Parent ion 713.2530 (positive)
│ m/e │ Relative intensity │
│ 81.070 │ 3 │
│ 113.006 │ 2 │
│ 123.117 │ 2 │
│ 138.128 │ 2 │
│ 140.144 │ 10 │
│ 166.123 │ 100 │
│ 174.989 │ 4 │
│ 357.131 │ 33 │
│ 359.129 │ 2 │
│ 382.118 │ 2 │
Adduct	[2M+H]+
Formula	C16H24N2O3S2
Precursor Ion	C32H49N4O6S4+
Fragments	174.989 C6H7O2S2+; 166.123 C10H16NO+; 140.144 C9H18N+
Name	3-cyclopentyl-N-[(5-methanesulfonylthiophen-2-yl)methyl]pyrrolidine-1-carboxamide
Smiles	CS(=O)(=O)c1ccc(CNC(=O)N2CCC(C3CCCC3)C2)s1
Instrument	Bruker timsTOF Pro 2
Collision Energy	60 eV
Ccs	252.3
